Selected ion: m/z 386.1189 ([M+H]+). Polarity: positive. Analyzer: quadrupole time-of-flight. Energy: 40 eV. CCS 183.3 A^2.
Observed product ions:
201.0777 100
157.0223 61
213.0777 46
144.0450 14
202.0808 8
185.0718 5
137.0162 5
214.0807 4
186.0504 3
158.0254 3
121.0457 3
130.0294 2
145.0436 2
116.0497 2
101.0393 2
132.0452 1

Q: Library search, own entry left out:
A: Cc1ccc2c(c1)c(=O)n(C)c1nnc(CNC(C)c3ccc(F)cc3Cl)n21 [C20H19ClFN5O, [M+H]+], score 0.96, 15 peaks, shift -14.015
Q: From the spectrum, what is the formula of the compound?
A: C19H17ClFN5O
Q: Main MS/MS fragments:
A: 213.0777 C11H9N4O+; 201.0777 C10H9N4O+; 157.0223 C8H7ClF+
Q: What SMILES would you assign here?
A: CC(NCc1nnc2n(C)c(=O)c3ccccc3n12)c1c(F)cccc1Cl
